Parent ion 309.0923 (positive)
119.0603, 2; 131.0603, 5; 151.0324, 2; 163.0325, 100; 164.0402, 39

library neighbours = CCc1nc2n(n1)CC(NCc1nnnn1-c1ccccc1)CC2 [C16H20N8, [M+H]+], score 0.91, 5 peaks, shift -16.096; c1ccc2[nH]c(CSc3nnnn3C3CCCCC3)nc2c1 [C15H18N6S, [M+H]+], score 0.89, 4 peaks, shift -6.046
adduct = [M+H]+
candidate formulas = C15H12N6S (+2.0 ppm), C11H17FN2O5S (+2.6 ppm), C7H16F3N4O4P (-3.6 ppm); 32 CHNOPSFCl formulas within 5 ppm
formula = C15H12N6S
fragments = 164.0402 C8H8N2S+, 163.0325 C8H7N2S+, 131.0603 C8H7N2+
smiles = c1ccc(-n2nnnc2SCc2nc3ccccc3[nH]2)cc1
name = 2-{[(1-phenyl-1H-tetraazol-5-yl)sulfanyl]methyl}-1H-benzimidazole
instrument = Orbitrap ID-X
collision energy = NCE 20%
